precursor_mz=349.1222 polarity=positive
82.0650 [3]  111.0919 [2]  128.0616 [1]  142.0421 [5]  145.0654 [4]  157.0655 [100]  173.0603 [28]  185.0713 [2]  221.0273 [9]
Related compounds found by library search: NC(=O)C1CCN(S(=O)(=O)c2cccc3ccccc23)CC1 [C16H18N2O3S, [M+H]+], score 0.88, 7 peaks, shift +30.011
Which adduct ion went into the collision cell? [M+H]+
Neutral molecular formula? C17H20N2O4S
Give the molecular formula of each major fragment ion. 221.0273 C11H9O3S+; 157.0655 C11H9O+; 142.0421 C10H6O+
To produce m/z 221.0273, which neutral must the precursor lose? C6H12N2O
What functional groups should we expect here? amide, methoxy, sulfonamide, benzene ring, piperidine
Give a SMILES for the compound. COc1ccc2cc(S(=O)(=O)N3CCC(C(N)=O)CC3)ccc2c1
What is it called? 1-[(6-methoxynaphthalen-2-yl)sulfonyl]piperidine-4-carboxamide
MS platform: Bruker timsTOF Pro 2
CE: 40 eV
Collision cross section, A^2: 179.5
